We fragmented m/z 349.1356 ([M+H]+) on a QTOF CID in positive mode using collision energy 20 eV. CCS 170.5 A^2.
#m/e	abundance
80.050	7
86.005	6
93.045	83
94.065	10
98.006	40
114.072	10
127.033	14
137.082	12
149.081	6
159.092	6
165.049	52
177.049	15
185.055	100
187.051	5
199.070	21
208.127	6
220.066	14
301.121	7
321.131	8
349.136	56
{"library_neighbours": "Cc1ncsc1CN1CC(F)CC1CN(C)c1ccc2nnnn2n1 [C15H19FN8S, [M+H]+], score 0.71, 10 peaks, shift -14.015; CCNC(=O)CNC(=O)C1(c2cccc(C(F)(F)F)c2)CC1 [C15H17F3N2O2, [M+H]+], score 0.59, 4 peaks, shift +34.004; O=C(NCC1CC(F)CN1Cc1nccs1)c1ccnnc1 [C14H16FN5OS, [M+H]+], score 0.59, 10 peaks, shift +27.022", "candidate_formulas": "C8H16F4N8O3 (+0.5 ppm), C14H17FN8S (+0.7 ppm), C10H22F2N4O5S (+1.2 ppm); 86 CHNOPSFCl formulas within 10 ppm", "formula": "C14H17FN8S", "fragments": "199.070 C9H12FN2S+; 185.055 C8H10FN2S+; 177.049 C9H9N2S+; 165.049 C8H9N2S+; 127.033 C5H7N2S+; 114.072 C6H9FN+; 98.006 C4H4NS+; 94.065 C6H8N+", "smiles": "CN(CC1CC(F)CN1Cc1nccs1)c1ccc2nnnn2n1"}
